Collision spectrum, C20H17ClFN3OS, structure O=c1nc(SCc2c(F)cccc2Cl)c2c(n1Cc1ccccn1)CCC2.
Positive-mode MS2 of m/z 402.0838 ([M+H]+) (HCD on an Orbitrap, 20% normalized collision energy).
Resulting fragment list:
**Large [> 30 %]** 402.0835
**Medium [5–30 %]** 143.0056
**Small [≤ 5 %]** 259.0772
